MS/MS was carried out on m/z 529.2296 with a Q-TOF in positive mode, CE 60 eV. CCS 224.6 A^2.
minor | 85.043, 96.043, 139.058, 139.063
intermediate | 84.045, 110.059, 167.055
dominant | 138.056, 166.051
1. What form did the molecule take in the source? [2M+H]+
2. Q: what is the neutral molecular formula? C13H16N2O4
3. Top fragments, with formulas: 166.051 C8H8NO3+; 138.056 C7H8NO2+; 84.045 C4H6NO+
4. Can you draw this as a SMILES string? Cc1cc(O)cc(=O)n1CC(=O)NC1C2COCC21
